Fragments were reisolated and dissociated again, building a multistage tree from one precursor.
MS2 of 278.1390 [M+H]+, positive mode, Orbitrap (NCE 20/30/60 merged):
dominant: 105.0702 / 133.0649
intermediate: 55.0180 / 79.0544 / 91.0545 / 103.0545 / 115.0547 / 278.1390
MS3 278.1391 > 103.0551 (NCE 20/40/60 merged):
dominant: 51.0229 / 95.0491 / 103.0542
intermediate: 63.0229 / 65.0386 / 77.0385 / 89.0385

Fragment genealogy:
C15H20NO4+ -(C7H13NO4)-> C8H7+
Formula: C15H19NO4. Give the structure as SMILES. CCc1ccccc1C(=O)N1CCC(OC)(C(=O)O)C1.
